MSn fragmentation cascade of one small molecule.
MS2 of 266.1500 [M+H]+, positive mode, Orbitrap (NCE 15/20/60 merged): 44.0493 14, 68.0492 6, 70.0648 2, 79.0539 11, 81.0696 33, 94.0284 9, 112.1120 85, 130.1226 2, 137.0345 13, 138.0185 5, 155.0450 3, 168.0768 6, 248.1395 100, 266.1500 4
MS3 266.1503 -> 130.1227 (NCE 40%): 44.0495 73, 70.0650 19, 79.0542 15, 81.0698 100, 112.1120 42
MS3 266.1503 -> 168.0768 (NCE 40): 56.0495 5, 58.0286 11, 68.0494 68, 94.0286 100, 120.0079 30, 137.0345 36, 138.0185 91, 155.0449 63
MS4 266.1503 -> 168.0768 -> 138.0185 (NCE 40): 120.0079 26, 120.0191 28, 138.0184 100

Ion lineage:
C13H20N3O3+ -(C6H4N2O2)-> C7H16NO+
C13H20N3O3+ -(C6H10O)-> C7H10N3O2+
{"formula": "C13H19N3O3", "smiles": "c1(C(N)=O)c[nH]c(C(=O)N(C)CC2(O)CCCC2)c1"}
